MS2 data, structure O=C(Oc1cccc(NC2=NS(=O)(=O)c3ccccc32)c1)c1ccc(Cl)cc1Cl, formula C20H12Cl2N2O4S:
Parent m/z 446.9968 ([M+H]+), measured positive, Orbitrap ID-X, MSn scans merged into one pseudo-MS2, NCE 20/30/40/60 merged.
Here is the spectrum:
strong (>30%): 108.984 [C6H2Cl+] 172.956 [C7H3Cl2O+] 172.967
medium (5-30%): 74.015 [C6H2+] 86.963 128.002 144.961 [C6H3Cl2+] 162.971 [C6H5Cl2O+]
